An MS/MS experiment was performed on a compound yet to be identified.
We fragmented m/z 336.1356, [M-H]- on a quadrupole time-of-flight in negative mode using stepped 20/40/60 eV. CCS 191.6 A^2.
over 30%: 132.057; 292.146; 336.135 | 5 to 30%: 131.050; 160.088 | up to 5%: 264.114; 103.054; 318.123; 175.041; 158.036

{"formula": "C19H19N3O3", "groups": "carboxylic acid, amide, benzene ring, imidazole", "smiles": "O=C(CCc1ccccc1C(=O)O)Nc1nc2ccccc2n1CC"}
